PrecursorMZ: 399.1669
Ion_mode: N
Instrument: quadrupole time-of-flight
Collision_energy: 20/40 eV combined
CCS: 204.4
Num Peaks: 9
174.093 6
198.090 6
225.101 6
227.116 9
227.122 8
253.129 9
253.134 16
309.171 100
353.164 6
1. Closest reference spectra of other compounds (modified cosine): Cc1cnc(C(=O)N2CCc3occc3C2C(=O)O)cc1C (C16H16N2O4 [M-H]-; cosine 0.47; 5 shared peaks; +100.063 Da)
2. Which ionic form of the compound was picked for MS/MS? [M+HCOO]-
3. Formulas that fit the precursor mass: C19H22N4O3 (-1.4 ppm), C10H24FN8O3P (-1.7 ppm), C14H22N6O5 (+10.0 ppm); 55 CHNOPSFCl formulas within 10 ppm
4. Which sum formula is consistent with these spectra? C19H22N4O3
5. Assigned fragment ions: 353.164 C19H21N4O3-; 309.171 C18H21N4O-; 174.093 C11H12NO-
6. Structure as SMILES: O=C(O)c1cn(C2CCN(C(=O)c3ccc(C4CCC4)cc3)CC2)nn1
